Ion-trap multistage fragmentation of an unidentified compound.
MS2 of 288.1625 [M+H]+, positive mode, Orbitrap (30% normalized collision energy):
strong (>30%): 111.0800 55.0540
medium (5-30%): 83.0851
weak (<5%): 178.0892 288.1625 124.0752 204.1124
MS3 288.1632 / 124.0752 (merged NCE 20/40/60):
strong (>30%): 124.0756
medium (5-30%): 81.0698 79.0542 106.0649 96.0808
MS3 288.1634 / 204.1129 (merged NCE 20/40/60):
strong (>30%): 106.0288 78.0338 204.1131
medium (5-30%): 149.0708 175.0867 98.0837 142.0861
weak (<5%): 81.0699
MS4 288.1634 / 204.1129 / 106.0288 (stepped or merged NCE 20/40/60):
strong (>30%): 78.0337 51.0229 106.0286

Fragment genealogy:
C14H26NO3S+, minus C7H16O2S gives C7H10NO+
Formula: C14H25NO3S
Smiles: CCCC1(C(=O)N2CCCC(S(C)(=O)=O)CC2)CC1
